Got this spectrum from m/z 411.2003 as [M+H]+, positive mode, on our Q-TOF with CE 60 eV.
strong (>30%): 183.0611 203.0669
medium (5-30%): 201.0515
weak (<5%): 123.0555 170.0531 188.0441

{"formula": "C23H24F2N4O", "smiles": "Cc1cc(C(=O)N2CCN(C(c3ccc(F)cc3)c3ccc(F)cc3)CC2)nn1C", "name": "1-[bis(4-fluorophenyl)methyl]-4-(1,5-dimethyl-1H-pyrazole-3-carbonyl)piperazine"}
